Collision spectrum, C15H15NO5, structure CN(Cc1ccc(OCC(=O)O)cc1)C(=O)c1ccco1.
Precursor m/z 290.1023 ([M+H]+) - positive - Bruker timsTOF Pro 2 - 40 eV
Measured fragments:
77.039 3 C6H5+
95.013 6 C5H3O2+
107.050 100 C7H7O+
165.055 29 C9H9O3+
